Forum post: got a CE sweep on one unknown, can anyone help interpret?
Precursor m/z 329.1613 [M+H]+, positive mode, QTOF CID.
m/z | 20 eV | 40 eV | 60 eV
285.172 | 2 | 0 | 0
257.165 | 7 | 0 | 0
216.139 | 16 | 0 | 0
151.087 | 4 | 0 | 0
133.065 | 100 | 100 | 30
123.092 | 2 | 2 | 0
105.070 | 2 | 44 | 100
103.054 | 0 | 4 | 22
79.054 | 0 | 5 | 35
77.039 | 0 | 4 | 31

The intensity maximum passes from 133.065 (C9H9O+) at low energy to 105.070 (C8H9+) at high energy.
{"fragments": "216.139 C14H18NO+; 133.065 C9H9O+; 105.070 C8H9+; 103.054 C8H7+; 77.039 C6H5+", "formula": "C17H20N4O3", "smiles": "Cc1ccc(C(=O)N2CCCC(n3cc(C(=O)O)nn3)C2)cc1C"}
